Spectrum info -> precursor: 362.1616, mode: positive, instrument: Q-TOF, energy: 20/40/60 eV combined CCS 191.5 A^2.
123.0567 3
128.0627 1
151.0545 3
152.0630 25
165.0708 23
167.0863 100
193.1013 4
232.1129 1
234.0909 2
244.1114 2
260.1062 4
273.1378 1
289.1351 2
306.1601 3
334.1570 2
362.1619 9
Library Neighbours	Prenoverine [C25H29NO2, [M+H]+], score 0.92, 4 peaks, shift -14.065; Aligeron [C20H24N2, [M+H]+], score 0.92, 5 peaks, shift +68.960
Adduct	[M+H]+
Formula	C20H19N5O2
Groups	amide, benzene ring
Smiles	NC(=O)c1cn(C2CN(C(=O)C(c3ccccc3)c3ccccc3)C2)nn1
